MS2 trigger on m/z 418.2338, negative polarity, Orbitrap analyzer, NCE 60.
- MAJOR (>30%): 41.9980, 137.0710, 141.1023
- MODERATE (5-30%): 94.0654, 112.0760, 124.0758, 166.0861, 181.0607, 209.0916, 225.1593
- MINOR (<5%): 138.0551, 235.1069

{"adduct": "[M-H]-", "neutral_mass": "419.2420", "precursor_ion": "C22H32N3O5-", "fragments": "209.0916 C10H13N2O3-, 166.0861 C9H12NO2-, 141.1023 C7H13N2O-, 137.0710 C7H9N2O-, 41.9980 CNO-", "diagnostic_ions": "41.9980 = cyanate", "formula": "C22H33N3O5", "rdbe": "8", "groups": "ester, amide, piperidine", "smiles": "CCOC(=O)c1c(C)[nH]c(C(=O)N2CCC(CC(=O)NCC3CCCO3)CC2)c1C"}
